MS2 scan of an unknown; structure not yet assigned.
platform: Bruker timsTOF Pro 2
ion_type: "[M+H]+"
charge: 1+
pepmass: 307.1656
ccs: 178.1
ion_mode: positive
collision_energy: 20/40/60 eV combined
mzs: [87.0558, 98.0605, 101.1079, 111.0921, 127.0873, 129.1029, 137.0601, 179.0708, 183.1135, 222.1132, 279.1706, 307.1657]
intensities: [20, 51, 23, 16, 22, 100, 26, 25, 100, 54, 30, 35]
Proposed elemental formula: C16H22N2O4
Identify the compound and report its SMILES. CCC1C(=O)NCCN1C(=O)CCOc1ccc(OC)cc1
